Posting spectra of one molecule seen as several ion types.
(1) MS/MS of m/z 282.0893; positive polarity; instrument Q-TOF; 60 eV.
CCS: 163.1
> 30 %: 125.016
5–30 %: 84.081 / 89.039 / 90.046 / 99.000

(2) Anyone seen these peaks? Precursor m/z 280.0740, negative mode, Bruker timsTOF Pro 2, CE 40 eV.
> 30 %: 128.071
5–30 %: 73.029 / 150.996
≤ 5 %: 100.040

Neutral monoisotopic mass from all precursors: 281.0820 from 282.0893 as [M+H]+; 281.0813 from 280.0740 as [M-H]-.
Formula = C14H16ClNO3
Fragments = from the [M+H]+ precursor, 125.016 C7H6Cl+, 90.046 C7H6+, 89.039 C7H5+, 84.081 C5H10N+
Smiles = CC(C(=O)O)N(C(=O)Cc1ccc(Cl)cc1)C1CC1
